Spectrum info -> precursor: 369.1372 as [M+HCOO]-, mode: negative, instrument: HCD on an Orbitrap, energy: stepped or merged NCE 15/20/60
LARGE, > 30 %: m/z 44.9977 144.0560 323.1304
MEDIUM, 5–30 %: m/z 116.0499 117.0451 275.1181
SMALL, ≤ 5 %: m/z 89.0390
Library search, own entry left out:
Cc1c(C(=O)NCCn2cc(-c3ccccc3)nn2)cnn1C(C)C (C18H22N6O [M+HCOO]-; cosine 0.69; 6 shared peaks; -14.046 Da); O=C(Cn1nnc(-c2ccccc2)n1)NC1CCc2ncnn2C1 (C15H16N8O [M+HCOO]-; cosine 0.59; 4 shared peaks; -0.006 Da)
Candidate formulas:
C18H17FN4O (+1.1 ppm), C17H24O4S (-1.6 ppm), C10H21FN6O3S (+3.1 ppm); 20 CHNOPSFCl formulas within 5 ppm
Molecular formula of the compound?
C18H17FN4O
Fragment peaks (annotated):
323.1304 C18H16FN4O-; 144.0560 C8H6N3-; 116.0499 C8H6N-
What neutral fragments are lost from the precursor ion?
CH2O2 (formic acid from the adduct) to 323.1304
Predicted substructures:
amide, benzene ring, aryl fluoride
Candidate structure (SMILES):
Cc1cccc(C(=O)NCCn2cc(-c3ccccc3)nn2)c1F
